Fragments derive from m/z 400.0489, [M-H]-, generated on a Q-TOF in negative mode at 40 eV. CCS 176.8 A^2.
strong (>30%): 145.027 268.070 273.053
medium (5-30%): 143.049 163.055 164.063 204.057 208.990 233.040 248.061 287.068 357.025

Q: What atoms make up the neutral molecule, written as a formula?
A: C15H11F4N5O2S
Q: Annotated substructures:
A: aniline nitrogen, sulfonamide, benzene ring, trifluoromethyl, aryl fluoride
Q: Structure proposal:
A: Cc1nnnn1-c1ccc(F)c(NS(=O)(=O)c2ccccc2C(F)(F)F)c1
